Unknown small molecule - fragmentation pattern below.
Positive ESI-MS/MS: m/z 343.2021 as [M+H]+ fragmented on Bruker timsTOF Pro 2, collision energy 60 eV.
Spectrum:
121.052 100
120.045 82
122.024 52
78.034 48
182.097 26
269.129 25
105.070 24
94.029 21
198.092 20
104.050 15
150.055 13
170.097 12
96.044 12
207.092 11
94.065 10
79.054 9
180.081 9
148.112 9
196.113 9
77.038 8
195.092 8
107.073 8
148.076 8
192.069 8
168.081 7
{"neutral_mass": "342.1943", "precursor_ion": "C20H27N2O3+", "fragments": "269.129 C16H17N2O2+; 122.024 C6H4NO2+; 121.052 C7H7NO+; 120.045 C7H6NO+; 105.070 C8H9+; 104.050 C7H6N+; 94.029 C5H4NO+; 78.034 C5H4N+", "formula": "C20H26N2O3", "rdbe": "9", "groups": "amide, methoxy, benzene ring, pyridine", "smiles": "COCCn1cc(C(=O)N(c2cc(C)ccc2C)C(C)C)ccc1=O"}
